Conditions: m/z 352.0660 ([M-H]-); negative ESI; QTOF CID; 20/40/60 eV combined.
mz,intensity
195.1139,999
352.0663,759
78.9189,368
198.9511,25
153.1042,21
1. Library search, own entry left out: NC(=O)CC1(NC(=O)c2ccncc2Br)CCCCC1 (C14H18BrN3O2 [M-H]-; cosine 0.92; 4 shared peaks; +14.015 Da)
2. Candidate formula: C15H20BrN3O2
3. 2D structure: NC(=O)CC(NC(=O)c1ccncc1Br)C1CCCCC1
